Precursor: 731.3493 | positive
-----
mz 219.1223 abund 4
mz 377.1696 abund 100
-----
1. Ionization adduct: [2M+Na]+
2. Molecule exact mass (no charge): 354.1804
3. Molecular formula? C18H22N6O2
4. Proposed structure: C(C1CC(OC)CN1C(=O)Cn1ncc2ccccc21)n1ccc(N)n1
5. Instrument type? Bruker timsTOF Pro 2
6. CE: 20/40/60 eV combined
7. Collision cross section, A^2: 256.3
